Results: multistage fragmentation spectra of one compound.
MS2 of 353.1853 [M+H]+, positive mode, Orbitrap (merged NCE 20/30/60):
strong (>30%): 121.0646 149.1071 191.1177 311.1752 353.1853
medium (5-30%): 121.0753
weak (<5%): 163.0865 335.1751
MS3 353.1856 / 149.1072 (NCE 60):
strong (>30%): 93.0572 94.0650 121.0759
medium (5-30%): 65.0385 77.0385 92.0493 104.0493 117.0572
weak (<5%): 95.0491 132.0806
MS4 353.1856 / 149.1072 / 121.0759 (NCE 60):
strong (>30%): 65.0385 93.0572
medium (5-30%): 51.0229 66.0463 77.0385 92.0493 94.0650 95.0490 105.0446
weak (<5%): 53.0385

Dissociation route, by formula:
C21H25N2O3+, minus C12H12O3 gives C9H13N2+, minus C2H4 gives C7H9N2+
Question: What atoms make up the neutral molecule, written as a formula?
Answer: C21H24N2O3
Question: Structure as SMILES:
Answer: COc1ccc(CCC(=O)Nc2ccc3c(c2)N(C(C)=O)CCC3)cc1
